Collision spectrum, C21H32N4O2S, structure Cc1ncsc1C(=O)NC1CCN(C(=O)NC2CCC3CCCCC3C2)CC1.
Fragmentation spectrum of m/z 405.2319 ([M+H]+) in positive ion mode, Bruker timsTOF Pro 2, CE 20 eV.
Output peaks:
226.101;100 [C10H16N3OS+]  405.232;58 [C21H33N4O2S+]  252.081;15  269.108;11
